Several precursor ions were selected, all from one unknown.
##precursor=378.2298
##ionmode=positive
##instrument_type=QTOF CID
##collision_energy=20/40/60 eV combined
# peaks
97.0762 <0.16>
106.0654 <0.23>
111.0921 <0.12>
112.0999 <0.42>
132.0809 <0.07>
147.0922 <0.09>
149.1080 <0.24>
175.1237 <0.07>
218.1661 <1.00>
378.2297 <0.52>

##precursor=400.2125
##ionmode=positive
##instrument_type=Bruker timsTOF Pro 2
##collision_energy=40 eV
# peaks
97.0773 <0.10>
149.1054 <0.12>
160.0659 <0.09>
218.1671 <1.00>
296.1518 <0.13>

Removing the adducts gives 377.2225 from 378.2298 as [M+H]+; 377.2233 from 400.2125 as [M+Na]+.
Formula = C22H27N5O
Fragments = from the [M+H]+ precursor, 218.1661 C13H20N3+, 149.1080 C9H13N2+, 112.0999 C6H12N2+, 106.0654 C7H8N+, 97.0762 C5H9N2+
Smiles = Cc1ccc(-c2noc(C(C)N3CCN(Cc4ncccc4C)CC3)n2)cc1
